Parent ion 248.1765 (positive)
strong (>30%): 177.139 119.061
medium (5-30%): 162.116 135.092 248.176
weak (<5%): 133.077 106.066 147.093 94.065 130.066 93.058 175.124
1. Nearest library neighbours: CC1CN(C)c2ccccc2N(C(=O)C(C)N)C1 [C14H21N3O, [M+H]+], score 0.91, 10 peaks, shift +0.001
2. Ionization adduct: [M+H]+
3. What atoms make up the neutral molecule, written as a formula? C14H21N3O
4. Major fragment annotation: 177.139 C11H17N2+, 162.116 C10H14N2+, 119.061 C7H7N2+
5. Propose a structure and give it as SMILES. CNCC(=O)N1CC(C)CN(C)c2ccccc21
6. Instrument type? Bruker timsTOF Pro 2
7. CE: stepped 20/40/60 eV
8. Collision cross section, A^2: 160.2
